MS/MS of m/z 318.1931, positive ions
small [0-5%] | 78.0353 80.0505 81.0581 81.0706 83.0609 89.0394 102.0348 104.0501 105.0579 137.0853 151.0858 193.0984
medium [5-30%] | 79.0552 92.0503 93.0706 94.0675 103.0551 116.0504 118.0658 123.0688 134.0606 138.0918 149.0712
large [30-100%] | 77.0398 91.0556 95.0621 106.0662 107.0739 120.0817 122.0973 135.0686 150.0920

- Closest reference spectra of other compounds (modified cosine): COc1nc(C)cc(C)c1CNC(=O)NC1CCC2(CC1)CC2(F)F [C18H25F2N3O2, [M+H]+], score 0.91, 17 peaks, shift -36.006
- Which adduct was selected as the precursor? [M+H]+
- Candidate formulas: C16H23N5O2 (+2.0 ppm), C11H23F4N5O (+6.1 ppm), C15H27NO6 (+6.3 ppm); 15 CHNOPSFCl formulas within 10 ppm
- Elemental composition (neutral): C16H23N5O2
- Which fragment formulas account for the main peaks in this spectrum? 135.0686 C6H7N4+; 120.0817 C8H10N+; 107.0739 C7H9N+
- What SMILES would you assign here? COc1nc(C)cc(C)c1CNC(=O)N(C)Cc1cnn(C)c1
- Instrument: Bruker timsTOF Pro 2
- Collision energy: 60 eV
- Collision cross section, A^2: 171.2
